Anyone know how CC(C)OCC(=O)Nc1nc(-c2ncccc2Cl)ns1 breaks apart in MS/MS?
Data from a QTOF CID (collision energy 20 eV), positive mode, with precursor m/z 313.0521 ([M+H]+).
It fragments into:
strong (>30%): 271.0056 313.0525
medium (5-30%): 213.0000 225.0001 252.9950
Collision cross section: 171.6
